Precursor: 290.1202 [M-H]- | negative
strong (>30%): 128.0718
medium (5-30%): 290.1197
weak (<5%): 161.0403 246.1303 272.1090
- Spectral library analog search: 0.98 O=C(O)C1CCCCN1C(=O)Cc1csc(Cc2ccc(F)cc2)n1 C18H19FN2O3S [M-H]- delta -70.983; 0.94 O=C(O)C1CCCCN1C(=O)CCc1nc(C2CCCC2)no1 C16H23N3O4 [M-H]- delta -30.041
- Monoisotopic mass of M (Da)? 291.1271
- Give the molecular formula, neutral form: C16H18FNO3
- MS2 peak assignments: 161.0403 C10H6FO-; 128.0718 C6H10NO2-
- Compound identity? (2R)-1-[4-(3-fluorophenyl)but-3-enoyl]piperidine-2-carboxylic acid
- Can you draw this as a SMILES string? O=C(O)C1CCCCN1C(=O)CC=Cc1cccc(F)c1
- MS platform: Bruker timsTOF Pro 2
- Collision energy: 20 eV
- CCS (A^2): 172.8
